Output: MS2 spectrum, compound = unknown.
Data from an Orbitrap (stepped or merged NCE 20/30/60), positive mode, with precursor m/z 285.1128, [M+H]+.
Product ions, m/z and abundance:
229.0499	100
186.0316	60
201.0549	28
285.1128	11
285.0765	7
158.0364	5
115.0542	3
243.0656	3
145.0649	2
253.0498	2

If [M+H]+ is correct, the neutral compound is 285.1128 - 1.0073 = 284.1055 Da.
Note: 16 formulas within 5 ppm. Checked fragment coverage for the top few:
C8H18FN4O4P +1.9 ppm, 68%
C17H16O4 +2.3 ppm, 99%
C15H18F2OS +3.1 ppm, 98%
C7H14F2N6O4 +3.7 ppm, 67%
Flag: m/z 158.0364 has no C15H18F2OS-derived formula; C17H16O4 gives C10H6O2+.
Taking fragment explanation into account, C17H16O4 ranks highest (+2.3 ppm; RDBE 10).
Annotated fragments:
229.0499 C13H9O4+, loss of butene (C4H8)
201.0549 C12H9O3+, loss of C5H8O
186.0316 C11H6O3+, loss of C6H11O
158.0364 C10H6O2+, loss of C7H11O2
Fragments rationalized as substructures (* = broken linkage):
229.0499 *Cc1c2occc2c(OC)c2ccc(=O)oc12
201.0549 *Cc1c2occc2c(*)c2ccc(=O)oc12
186.0316 *c1c2ccoc2c(*)c2oc(=O)ccc12
Answer: Swietenocoumarin B; C17H16O4; COc1c2ccoc2c(CC=C(C)C)c2oc(=O)ccc12
What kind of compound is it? Furanocoumarins
Name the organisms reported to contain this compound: Dorstenia gigas, Chloroxylon faho
